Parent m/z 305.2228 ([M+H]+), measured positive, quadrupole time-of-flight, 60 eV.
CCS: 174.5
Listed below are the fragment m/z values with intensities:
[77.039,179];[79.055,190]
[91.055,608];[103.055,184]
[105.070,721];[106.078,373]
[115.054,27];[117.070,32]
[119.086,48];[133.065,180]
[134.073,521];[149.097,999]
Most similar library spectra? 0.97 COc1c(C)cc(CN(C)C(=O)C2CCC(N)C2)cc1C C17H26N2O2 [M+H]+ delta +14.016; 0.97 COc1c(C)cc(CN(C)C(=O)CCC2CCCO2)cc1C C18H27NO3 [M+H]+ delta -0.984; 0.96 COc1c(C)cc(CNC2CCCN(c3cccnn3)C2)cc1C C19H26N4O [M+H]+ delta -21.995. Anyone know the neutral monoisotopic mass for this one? 304.2151. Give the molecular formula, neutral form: C18H28N2O2. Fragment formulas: 149.097 C10H13O+; 134.073 C9H10O+; 106.078 C8H10+; 105.070 C8H9+; 91.055 C7H7+. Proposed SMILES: CNC(=O)CC1CCN(Cc2cc(C)c(OC)c(C)c2)CC1.
